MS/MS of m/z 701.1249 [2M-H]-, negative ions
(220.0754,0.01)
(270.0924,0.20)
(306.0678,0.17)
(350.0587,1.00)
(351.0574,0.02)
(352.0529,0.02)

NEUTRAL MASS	351.0662
FORMULA	C20H14ClNO3
SMILES	O=C(O)c1cc(NC(=O)c2ccccc2-c2ccccc2)ccc1Cl
INSTRUMENT	Bruker timsTOF Pro 2
COLLISION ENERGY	20/40/60 eV combined
CCS	252.4
